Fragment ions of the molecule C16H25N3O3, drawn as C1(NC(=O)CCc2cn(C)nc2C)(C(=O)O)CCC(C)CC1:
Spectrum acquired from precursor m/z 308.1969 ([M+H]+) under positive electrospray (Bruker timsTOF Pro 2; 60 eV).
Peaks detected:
67.054(3) | 68.050(7) | 82.065(2) | 95.086(18) | 109.077(100) |
112.113(15)
